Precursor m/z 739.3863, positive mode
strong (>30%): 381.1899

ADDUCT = [2M+Na]+
FORMULA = C19H26N4O3
INSTRUMENT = Bruker timsTOF Pro 2
COLLISION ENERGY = 20 eV
CCS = 268.2
